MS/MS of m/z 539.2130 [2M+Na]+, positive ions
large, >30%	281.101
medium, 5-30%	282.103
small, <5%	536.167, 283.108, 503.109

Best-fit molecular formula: C13H14N4O2. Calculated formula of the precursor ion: C26H28N8NaO4+. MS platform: Bruker timsTOF Pro 2. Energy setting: 20 eV. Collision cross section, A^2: 215.5.
